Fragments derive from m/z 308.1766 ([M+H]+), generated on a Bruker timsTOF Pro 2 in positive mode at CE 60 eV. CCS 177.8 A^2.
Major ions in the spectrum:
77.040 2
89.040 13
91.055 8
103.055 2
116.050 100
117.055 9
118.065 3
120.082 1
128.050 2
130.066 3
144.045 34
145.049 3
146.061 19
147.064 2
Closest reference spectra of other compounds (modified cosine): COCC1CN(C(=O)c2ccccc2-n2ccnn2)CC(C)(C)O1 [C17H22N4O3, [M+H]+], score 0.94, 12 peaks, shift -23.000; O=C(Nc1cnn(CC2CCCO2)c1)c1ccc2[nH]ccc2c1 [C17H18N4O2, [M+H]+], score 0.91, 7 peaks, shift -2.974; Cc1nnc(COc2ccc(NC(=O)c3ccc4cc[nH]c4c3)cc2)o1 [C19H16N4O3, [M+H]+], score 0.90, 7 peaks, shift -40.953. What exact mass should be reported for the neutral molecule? 307.1685. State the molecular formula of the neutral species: C19H21N3O. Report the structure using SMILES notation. c1(CN(C)C)cc(C)ccc1NC(=O)c1ccc2[nH]ccc2c1. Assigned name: N-{2-[(dimethylamino)methyl]-4-methylphenyl}-1H-indole-5-carboxamide.
